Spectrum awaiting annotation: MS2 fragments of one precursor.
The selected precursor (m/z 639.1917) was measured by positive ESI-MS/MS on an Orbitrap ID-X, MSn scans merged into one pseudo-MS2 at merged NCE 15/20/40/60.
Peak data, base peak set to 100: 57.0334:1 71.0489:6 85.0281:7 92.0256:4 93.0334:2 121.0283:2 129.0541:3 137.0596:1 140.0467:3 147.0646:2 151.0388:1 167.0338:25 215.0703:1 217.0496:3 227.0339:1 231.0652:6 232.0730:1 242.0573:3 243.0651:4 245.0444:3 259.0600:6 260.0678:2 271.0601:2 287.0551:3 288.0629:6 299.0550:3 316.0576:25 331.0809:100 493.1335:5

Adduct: [M+H]+
Neutral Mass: 638.1847
Fragments: 493.1335 C23H25O12+, 331.0809 C17H15O7+, 316.0576 C16H12O7+, 288.0629 C15H12O6+, 167.0338 C8H7O4+, 92.0256 C6H4O+, 85.0281 C4H5O2+, 71.0489 C4H7O+
Formula: C29H34O16
Class: Flavonoids
Name: Ombuoside
Smiles: c12cc(OC)cc(O)c1c(=O)c(OC1OC(COC3OC(C)C(O)C(O)C3O)C(O)C(O)C1O)c(-c1ccc(OC)c(O)c1)o2
Reported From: Gynostemma pentaphyllum
